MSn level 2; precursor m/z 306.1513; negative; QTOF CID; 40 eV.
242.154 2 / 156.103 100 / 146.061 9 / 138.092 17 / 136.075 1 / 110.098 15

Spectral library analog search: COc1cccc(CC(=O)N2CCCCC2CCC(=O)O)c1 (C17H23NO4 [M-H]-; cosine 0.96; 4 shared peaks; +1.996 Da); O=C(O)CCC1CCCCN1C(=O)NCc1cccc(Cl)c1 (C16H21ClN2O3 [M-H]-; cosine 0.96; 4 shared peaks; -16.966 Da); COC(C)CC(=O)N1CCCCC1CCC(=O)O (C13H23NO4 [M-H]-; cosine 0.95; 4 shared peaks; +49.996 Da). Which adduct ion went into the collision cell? [M-H]-. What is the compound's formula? C17H22FNO3. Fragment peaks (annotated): 156.103 C8H14NO2-, 146.061 C9H8NO-, 138.092 C8H12NO-, 110.098 C7H12N-. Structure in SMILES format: CC(C(=O)N1CCCCC1CCC(=O)O)c1ccccc1F.
